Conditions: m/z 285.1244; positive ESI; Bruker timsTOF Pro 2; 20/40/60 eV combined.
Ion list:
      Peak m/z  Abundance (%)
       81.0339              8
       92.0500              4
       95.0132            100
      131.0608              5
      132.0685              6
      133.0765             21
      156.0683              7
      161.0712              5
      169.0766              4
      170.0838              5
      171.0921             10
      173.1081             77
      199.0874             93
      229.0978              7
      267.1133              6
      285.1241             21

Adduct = [M+H]+
Formula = C16H16N2O3
Smiles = c1ccoc1C(=O)N1CC(C)C(=O)N(C)c2ccccc21
